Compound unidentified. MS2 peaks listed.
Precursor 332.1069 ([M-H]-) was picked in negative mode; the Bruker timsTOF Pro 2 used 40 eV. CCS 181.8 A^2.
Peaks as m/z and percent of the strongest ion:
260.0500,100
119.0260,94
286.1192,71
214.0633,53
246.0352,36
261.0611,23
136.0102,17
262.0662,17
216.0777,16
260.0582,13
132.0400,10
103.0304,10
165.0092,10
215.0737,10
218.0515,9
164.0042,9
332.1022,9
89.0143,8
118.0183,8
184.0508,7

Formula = C16H19N3O3S
Groups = amide, nitrile, thioether, pyridine
Smiles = CSc1[nH]c(=O)c(C(=O)NC2C3CCOC3C2(C)C)cc1C#N
